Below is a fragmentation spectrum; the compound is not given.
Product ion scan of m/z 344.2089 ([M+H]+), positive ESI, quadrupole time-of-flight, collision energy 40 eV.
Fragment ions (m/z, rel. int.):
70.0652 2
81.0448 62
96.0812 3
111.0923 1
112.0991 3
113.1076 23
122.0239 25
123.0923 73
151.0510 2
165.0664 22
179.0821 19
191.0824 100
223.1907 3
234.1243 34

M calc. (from [M+H]+): 344.2089 - 1.0073 = 343.2016 Da
Taking C18H25N5O2 from the 28 candidates at 10 ppm (+2.3 ppm error, RDBE 9).
MS2 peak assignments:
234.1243 C12H16N3O2+, loss of C6H10N2
191.0824 C10H11N2O2+, loss of C8H15N3
123.0923 C7H11N2+, loss of C11H15N3O2
122.0239 C6H4NO2+, loss of C12H22N4
81.0448 C4H5N2+, loss of C14H21N3O2
Here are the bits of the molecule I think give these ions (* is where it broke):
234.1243 *CN1CCCN(C(=O)c2cccnc2O)CC1
123.0923 *Cc1nccn1C(C)C
122.0239 *C(=O)c1cccnc1O
81.0448 *Cc1nccn1*
The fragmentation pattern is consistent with CC(C)n1ccnc1CN1CCCN(C(=O)c2cccnc2O)CC1, formula C18H25N5O2.
Be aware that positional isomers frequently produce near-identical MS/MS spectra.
